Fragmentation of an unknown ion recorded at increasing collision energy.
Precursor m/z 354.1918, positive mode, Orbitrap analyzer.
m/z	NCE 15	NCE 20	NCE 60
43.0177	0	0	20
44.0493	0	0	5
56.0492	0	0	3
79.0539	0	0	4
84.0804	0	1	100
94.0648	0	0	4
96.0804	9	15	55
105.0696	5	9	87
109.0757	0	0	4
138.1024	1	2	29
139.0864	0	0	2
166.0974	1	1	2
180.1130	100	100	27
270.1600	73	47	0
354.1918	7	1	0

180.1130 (C9H14N3O+) is most intense at low collision energy but is overtaken by 84.0804 (C5H10N+) at high collision energy.
Question: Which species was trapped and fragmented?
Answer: [M+H]+
Question: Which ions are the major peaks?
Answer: 270.1600 C16H20N3O+; 180.1130 C9H14N3O+; 138.1024 C7H12N3+; 105.0696 C8H9+; 96.0804 C6H10N+; 84.0804 C5H10N+
Question: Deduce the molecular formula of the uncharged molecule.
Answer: C19H23N5O2
Question: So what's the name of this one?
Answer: 3-methyl-5-(1-{[3-(4-methylbenzyl)-1,2,4-oxadiazol-5-yl]methyl}-2-piperidyl)-1,2,4-oxadiazole
Question: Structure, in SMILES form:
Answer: c1(Cc2noc(CN3CCCCC3c3nc(C)no3)n2)ccc(C)cc1
